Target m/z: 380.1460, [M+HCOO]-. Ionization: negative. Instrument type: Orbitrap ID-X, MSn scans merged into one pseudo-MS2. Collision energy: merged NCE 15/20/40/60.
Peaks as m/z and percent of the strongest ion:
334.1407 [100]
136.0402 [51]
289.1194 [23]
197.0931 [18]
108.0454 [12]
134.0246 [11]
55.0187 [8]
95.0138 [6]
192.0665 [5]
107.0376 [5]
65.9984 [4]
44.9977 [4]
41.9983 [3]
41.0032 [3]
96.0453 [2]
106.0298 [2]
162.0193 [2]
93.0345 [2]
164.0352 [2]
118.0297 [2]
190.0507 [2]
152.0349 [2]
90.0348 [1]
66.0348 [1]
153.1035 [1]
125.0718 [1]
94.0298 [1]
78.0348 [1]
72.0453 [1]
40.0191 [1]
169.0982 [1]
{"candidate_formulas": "C16H21N3O5 (-1.0 ppm), C10H22N7O4P (+2.1 ppm), C9H24ClF2N7S (+2.2 ppm); 22 CHNOPSFCl formulas within 5 ppm", "formula": "C16H21N3O5", "smiles": "CC(C(=O)Nc1ccc2c(c1)OCO2)N1CCCC(O)(C(N)=O)C1"}
